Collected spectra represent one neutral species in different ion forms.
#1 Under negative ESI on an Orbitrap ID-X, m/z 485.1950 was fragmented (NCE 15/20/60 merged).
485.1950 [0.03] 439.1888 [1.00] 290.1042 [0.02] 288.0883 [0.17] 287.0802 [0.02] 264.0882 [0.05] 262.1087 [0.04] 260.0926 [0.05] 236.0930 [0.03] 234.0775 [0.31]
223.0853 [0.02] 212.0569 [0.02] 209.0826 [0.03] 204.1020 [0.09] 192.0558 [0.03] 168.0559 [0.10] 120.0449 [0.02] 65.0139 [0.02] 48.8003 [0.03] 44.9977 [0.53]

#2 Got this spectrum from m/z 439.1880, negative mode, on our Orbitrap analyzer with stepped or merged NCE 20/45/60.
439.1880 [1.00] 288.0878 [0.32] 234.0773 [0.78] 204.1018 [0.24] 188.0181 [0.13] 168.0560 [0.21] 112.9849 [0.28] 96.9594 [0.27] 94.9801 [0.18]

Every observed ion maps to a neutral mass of 440.1968 from 485.1950 as [M+HCOO]-; 440.1953 from 439.1880 as [M-H]-.
Q: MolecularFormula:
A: C25H24N6O2
Q: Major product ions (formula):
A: from the [M+HCOO]- precursor, 439.1888 C25H23N6O2-, 288.0883 C16H10N5O-, 204.1020 C12H14NO2-
Q: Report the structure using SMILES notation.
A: CCOc1cccc(CNC(=O)CCc2nnc3c4cc(-c5ccccc5)nn4ccn23)c1
